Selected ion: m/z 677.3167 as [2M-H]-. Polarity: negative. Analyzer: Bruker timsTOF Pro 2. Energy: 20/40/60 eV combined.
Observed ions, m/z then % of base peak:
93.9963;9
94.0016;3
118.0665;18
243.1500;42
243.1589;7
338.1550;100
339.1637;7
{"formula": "C16H25N3O3S", "fragments": "243.1500 C15H19N2O-; 118.0665 C8H8N-; 93.9963 CH4NO2S-", "name": "1-cyclohexyl-3-({4-[(methylsulfamoyl)methyl]phenyl}methyl)urea", "smiles": "O=S(=O)(Cc1ccc(CNC(=O)NC2CCCCC2)cc1)NC"}
